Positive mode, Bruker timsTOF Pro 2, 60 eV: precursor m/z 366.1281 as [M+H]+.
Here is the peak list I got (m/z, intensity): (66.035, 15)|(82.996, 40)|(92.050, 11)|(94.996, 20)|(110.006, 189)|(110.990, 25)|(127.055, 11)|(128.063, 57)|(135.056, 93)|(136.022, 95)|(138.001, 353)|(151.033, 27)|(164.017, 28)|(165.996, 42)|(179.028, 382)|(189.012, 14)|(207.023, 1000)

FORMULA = C20H19N3O2S
GROUPS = amide; benzene ring; thiophene; pyrimidine
SMILES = Cc1nc2sc(C(=O)N3CC=C(c4ccccc4)CC3)c(C)c2c(=O)[nH]1
